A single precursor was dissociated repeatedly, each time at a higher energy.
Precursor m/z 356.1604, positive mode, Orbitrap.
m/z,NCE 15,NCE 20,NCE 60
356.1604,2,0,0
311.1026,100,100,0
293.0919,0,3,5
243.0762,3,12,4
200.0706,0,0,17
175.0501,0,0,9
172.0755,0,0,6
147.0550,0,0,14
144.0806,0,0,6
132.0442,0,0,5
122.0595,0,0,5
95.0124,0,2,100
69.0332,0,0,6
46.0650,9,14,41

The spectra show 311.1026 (C17H15N2O4+) as the strongest signal at low energy, with 95.0124 (C5H3O2+) taking its place at high energy.
{"adduct": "[M+NH4]+", "fragments": "311.1026 C17H15N2O4+; 243.0762 C13H11N2O3+; 200.0706 C12H10NO2+; 147.0550 C8H7N2O+; 95.0124 C5H3O2+; 46.0650 C2H8N+", "formula": "C19H18N2O4", "smiles": "CN1C(=O)c2ccccc2Oc2ccc(C(=O)N3CCOCC3)cc21"}
